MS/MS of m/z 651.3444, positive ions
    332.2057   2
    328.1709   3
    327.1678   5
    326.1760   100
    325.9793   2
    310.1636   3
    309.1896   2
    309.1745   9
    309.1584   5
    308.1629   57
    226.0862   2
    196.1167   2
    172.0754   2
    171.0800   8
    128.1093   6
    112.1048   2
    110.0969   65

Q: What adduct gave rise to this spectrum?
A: [2M+H]+
Q: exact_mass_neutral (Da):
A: 325.1678
Q: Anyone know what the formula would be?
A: C20H23NO3
Q: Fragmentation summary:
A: 326.1760 C20H24NO3+, 308.1629 C20H22NO2+, 171.0800 C12H11O+, 128.1093 C7H14NO+, 110.0969 C7H12N+
Q: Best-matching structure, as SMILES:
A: COc1ccc2cccc(CC(=O)N3CCC(O)(C4CC4)C3)c2c1
Q: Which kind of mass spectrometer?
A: Bruker timsTOF Pro 2
Q: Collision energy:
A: 40 eV
Q: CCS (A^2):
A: 248.8
